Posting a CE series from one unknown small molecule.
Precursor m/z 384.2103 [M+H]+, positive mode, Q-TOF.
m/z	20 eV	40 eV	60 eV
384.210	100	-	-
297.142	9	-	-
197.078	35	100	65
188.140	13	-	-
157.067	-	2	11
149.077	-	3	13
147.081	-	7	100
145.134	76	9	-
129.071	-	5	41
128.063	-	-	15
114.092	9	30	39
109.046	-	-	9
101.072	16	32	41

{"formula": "C19H27F2N3O3", "smiles": "CN(CCN1CCOCC1)C(=O)NC1CCCc2cc(OC(F)F)ccc21"}
